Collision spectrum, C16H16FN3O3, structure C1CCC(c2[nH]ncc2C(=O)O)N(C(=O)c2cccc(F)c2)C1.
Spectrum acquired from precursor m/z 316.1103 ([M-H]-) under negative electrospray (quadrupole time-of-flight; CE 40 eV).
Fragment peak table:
S 30-100% | 138.036,133.077,95.030
M 5-30% | 117.046,121.077,80.037,176.082,75.023,106.053
W 0-5% | 272.122,107.061,120.026,119.062,81.046
CCS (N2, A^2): 169.3
